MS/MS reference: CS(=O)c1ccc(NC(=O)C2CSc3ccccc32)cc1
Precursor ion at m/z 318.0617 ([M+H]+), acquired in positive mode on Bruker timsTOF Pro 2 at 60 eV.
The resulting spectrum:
STRONG (> 30 %): m/z 91.0546 / 124.0219 / 135.0266
MEDIUM (5–30 %): m/z 93.0577 / 139.0453
WEAK (≤ 5 %): m/z 80.0501 / 134.0186 / 138.0374 / 140.0162 / 141.0246 / 163.0215
CCS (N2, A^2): 179.2
